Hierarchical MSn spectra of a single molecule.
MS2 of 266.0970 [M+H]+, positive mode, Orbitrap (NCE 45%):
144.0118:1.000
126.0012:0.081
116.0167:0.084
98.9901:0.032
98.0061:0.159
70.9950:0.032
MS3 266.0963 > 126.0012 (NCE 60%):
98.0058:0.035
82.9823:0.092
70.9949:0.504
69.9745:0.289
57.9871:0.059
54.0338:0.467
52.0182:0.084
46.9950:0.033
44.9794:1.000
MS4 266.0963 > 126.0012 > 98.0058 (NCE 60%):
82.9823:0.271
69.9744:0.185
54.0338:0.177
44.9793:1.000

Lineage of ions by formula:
C12H16N3O2S+ -(C7H12N2O)-> C5H4NOS+ -(CO)-> C4H4NS+
Question: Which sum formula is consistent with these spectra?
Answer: C12H15N3O2S
Question: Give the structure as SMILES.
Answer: Cc1cc(C(=O)N2CCC3(CNC(=O)C3)C2)ns1
